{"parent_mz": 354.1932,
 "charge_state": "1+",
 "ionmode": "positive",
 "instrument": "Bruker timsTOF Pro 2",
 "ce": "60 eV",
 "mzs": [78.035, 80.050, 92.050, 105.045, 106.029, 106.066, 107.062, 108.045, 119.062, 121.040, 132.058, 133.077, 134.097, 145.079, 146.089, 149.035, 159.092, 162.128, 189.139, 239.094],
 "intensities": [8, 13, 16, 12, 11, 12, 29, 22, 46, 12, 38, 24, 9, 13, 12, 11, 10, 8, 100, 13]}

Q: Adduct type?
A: [M+H]+
Q: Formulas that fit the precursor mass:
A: C14H26F3N5S (-0.5 ppm), C19H23N5O2 (+2.1 ppm), C14H21F2N9 (-8.1 ppm), C12H28N5O5P (+8.8 ppm), C17H22F3N5 (+9.0 ppm); 34 CHNOPSFCl formulas within 10 ppm
Q: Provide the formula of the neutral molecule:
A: C19H23N5O2
Q: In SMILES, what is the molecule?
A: CC1CCN(c2ccc(CNC(=O)c3ccc(C(N)=O)nc3)cn2)CC1
